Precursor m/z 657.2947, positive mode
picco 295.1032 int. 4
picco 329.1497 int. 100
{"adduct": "[2M+H]+", "formula": "C18H20N2O4", "precursor_ion": "C36H41N4O8+", "instrument": "Bruker timsTOF Pro 2", "collision_energy": "20 eV", "ccs": "231.9"}
